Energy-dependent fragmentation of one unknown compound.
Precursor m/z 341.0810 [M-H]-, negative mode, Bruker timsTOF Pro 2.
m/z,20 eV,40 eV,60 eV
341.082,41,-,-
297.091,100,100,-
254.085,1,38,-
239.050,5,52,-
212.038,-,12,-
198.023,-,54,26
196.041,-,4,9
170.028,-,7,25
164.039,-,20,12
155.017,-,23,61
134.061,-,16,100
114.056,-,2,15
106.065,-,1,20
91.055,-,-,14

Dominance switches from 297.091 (C13H17N2O4S-) to 134.061 (C8H8NO-) across the collision energy range.
What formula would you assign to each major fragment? 297.091 C13H17N2O4S-, 254.085 C12H16NO3S-, 239.050 C10H11N2O3S-, 212.038 C9H10NO3S-, 198.023 C8H8NO3S-, 170.028 C7H8NO2S-, 164.039 C5H10NO3S-, 155.017 C7H7O2S-. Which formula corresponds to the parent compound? C14H18N2O6S. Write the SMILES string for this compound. Cc1cc(C(N)=O)cc(S(=O)(=O)N2CCOCC2CC(=O)O)c1.
